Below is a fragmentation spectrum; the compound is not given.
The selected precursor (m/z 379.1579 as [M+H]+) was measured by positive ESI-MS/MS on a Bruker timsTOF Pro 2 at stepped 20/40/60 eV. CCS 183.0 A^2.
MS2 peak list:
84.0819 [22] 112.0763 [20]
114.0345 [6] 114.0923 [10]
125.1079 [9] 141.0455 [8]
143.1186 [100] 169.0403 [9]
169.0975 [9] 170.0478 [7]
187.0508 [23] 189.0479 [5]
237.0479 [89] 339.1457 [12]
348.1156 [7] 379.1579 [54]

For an [M+H]+ ion, the uncharged species has mass 379.1579 - 1.0073 = 378.1506 Da.
Taking C18H20F2N4O3 from the 106 candidates at 10 ppm (+0.7 ppm error, RDBE 10).
The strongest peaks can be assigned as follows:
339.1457 C18H19N4O3+, loss of F2H2
237.0479 C11H7F2N2O2+, loss of C7H14N2O
170.0478 C10H6N2O+, loss of C8H15F2N2O2
169.0975 C8H13N2O2+, loss of C10H8F2N2O
143.1186 C7H15N2O+, loss of C11H6F2N2O2
125.1079 C7H13N2+, loss of C11H8F2N2O3
114.0923 C6H12NO+, loss of C12H9F2N3O2
112.0763 C6H10NO+, loss of C12H11F2N3O2
84.0819 C5H10N+, loss of C13H11F2N3O3; tetrahydropyridinium (piperidine type)
Likely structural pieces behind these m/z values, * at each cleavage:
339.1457 *C(*)Oc1cccc(-c2n[nH]cc2C(=O)N2CCCC(C(=O)NC)C2)c1
237.0479 *C(=O)c1c[nH]nc1-c1cccc(OC(F)F)c1
170.0478 *C(=O)c1c[nH]nc1-c1cccc(*)c1
169.0975 *C(=O)N1CCCC(C(=O)NC)C1
Pretty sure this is CNC(=O)C1CCCN(C(=O)c2c[nH]nc2-c2cccc(OC(F)F)c2)C1 - formula checks out as C18H20F2N4O3.
